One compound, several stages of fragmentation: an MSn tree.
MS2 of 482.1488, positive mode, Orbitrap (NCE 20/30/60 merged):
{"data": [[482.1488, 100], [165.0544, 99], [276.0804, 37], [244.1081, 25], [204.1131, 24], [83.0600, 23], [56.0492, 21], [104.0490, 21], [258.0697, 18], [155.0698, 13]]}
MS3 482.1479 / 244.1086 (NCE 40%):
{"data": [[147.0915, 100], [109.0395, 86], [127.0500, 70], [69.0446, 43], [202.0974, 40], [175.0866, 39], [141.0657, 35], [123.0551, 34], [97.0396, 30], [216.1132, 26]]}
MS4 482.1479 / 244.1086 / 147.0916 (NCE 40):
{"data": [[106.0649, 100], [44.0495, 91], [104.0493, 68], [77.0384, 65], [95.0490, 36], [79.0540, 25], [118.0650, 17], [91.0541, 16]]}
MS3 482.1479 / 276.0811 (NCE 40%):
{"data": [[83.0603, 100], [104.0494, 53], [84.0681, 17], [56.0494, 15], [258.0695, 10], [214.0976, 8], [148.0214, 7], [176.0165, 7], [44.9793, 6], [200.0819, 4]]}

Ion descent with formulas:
C23H24N5O5S+, minus C10H10N2O3S gives C13H14N3O2+, minus C4H3NO2 gives C9H11N2+
adduct: [M+H]+
formula: C23H23N5O5S
smiles: COc1ccc(-c2nnc(SCC(=O)Nc3c(C)n(C)n(-c4ccccc4)c3=O)o2)cc1OC
